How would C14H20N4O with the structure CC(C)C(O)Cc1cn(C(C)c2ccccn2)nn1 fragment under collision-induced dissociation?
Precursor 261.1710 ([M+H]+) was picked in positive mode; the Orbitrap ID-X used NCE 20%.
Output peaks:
#1 106.0650   100% "C7H8N+"
#2 107.0729   3% "C7H9N+"
#3 111.0804   3%
#4 123.0916   9% "C7H11N2+"
#5 138.1026   24% "C7H12N3+"
#6 156.1131   9% "C7H14N3O+"
#7 243.1605   6% "C14H19N4+"
#8 261.1710   25% "C14H21N4O+"
